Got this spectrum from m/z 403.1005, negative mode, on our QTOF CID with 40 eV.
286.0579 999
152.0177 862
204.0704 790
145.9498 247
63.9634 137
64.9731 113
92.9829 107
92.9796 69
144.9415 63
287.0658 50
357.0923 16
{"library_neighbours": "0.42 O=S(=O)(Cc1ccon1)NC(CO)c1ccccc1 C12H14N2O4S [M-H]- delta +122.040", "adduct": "[M+HCOO]-", "neutral_mass": "358.1021", "formula": "C15H22N2O4S2", "precursor_ion": "C16H23N2O6S2-", "fragments": "286.0579 C12H16NO3S2-, 204.0704 C8H14NO3S-, 152.0177 C7H6NOS-, 145.9498 C4H2O2S2-, 144.9415 C4HO2S2-, 92.9796 C5HS-, 63.9634 O2S-", "smiles": "C1CC1N(CC1CCOC1)S(=O)(=O)c1ccc(CNC(C)=O)s1"}
